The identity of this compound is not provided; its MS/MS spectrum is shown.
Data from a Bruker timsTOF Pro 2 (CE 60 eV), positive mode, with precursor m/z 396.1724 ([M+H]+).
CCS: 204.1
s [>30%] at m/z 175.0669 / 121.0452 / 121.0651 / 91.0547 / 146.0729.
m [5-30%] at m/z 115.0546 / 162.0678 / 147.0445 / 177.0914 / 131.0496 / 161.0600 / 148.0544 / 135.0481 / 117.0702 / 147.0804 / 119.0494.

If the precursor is [M+H]+, then M = 396.1724 - 1.0073 = 395.1651 Da.
Taking C22H22FN3O3 from the 103 candidates at 10 ppm (+1.5 ppm error, RDBE 13).
Fragments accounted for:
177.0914 C11H13O2+, loss of C11H10FN3O
175.0669 C10H8FN2+, loss of C12H15NO3
147.0445 C9H7O2+, loss of C13H16FN3O
131.0496 C9H7O+, loss of C13H16FN3O2
121.0651 C8H9O+, loss of C14H14FN3O2
115.0546 C9H7+, loss of C13H16FN3O3
91.0547 C7H7+, loss of C15H16FN3O3; benzyl/tropylium
Fragmentation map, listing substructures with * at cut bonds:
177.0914 *C1CC1c1cc(OC)ccc1OC
175.0669 *Cc1nc(-c2ccc(F)cc2)c[nH]1
147.0445 *C(*)c1cc(OC)ccc1OC
Structure: c1(OC)ccc(OC)c(C2CC2C(=O)NCc2nc(-c3ccc(F)cc3)c[nH]2)c1 (C22H22FN3O3).
